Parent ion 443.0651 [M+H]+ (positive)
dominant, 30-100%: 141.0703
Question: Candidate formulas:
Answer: C22H19ClN2O2S2 (+0.4 ppm), C27H13ClF2O2 (+1.4 ppm), C13H20Cl2N6O5S (-3.3 ppm), C15H23Cl2F3O5S (-3.9 ppm), C17H13F3N4O5S (+4.4 ppm); 192 CHNOPSFCl formulas within 5 ppm
Question: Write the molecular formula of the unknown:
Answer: C22H19ClN2O2S2
Question: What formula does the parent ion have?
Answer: C22H20ClN2O2S2+
Question: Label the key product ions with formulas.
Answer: 141.0703 C11H9+
Question: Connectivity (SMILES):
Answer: O=S1(=O)CC2N=C(SCc3cccc4ccccc34)N(c3ccc(Cl)cc3)C2C1
Question: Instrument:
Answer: Orbitrap ID-X
Question: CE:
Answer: NCE 30%
